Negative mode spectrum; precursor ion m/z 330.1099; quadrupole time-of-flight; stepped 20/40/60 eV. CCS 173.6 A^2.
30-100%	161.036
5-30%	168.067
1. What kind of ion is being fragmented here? [M-H]-
2. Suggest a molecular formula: C16H17N3O5
3. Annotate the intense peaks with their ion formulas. 168.067 C8H10NO3-, 161.036 C8H5N2O2-
4. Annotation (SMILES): O=C(O)C1CCCN1C(=O)CCn1c(=O)[nH]c(=O)c2ccccc21
